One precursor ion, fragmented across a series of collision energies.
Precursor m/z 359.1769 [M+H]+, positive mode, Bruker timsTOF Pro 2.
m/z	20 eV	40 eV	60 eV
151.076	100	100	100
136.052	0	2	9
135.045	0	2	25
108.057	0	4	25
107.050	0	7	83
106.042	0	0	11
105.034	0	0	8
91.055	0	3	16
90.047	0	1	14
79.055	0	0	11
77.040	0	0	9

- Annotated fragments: 108.057 C7H8O+; 107.050 C7H7O+; 91.055 C7H7+; 90.047 C7H6+
- What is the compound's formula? C20H23FN2O3
- Structure, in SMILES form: COc1ccc(CN(C)C(=O)NC2CC2c2ccc(F)cc2)cc1OC
